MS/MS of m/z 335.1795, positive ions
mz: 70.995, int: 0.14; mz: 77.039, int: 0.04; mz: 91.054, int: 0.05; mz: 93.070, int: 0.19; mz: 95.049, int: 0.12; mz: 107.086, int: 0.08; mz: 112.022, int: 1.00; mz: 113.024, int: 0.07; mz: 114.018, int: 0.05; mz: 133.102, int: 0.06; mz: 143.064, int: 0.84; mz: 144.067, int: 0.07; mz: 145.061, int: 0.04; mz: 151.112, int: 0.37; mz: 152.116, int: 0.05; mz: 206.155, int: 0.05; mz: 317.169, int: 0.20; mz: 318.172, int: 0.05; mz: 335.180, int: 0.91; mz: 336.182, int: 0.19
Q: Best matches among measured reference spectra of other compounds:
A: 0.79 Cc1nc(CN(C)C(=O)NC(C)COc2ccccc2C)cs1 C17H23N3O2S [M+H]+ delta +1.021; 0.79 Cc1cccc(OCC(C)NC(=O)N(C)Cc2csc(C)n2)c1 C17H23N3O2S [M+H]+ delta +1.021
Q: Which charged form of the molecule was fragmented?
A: [M+H]+
Q: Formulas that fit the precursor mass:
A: C18H23F5 (+0.7 ppm), C18H26N2O2S (+2.2 ppm), C8H24F2N8O2S (+3.4 ppm), C16H28FO4P (+3.9 ppm), C15H25ClF2N4 (-4.1 ppm); 39 CHNOPSFCl formulas within 10 ppm
Q: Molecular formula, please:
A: C18H26N2O2S
Q: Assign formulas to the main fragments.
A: 317.169 C18H25N2OS+; 151.112 C10H15O+; 143.064 C6H11N2S+; 112.022 C5H6NS+; 93.070 C7H9+
Q: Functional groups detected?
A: amide; alcohol; thiazole
Q: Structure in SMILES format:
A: Cc1nc(CN(C)C(=O)CC23CC4CC(CC(O)(C4)C2)C3)cs1
Q: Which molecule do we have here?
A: 2-(3-hydroxyadamantan-1-yl)-N-methyl-N-[(2-methyl-1,3-thiazol-4-yl)methyl]acetamide
Q: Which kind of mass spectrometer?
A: Bruker timsTOF Pro 2
Q: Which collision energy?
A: stepped 20/40/60 eV
Q: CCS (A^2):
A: 176.4
